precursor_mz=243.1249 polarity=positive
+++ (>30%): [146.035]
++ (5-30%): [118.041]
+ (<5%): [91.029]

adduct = [M+H]+
formula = C13H14N4O
fragments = 146.035 C7H4N3O+, 118.041 C6H4N3+
groups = amide, pyrazole, pyrimidine
smiles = O=C(NC1CC1C1CC1)c1cnn2cccnc12
name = N-[(1S,2R)-[1,1'-bi(cyclopropane)]-2-yl]pyrazolo[1,5-a]pyrimidine-3-carboxamide
instrument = Bruker timsTOF Pro 2
collision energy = stepped 20/40/60 eV
